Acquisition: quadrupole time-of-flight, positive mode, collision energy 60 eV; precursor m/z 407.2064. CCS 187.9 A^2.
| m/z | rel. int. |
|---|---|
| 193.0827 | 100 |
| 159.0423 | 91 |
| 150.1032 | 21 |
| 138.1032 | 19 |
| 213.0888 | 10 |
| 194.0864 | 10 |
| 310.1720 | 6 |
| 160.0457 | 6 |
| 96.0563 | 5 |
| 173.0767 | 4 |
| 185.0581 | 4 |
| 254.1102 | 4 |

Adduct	[M+H]+
Formula	C21H25F3N4O
Groups	amide; benzene ring; trifluoromethyl
Smiles	O=C(NCc1nnc2n1CCCCC2)C1(c2cccc(C(F)(F)F)c2)CCCC1
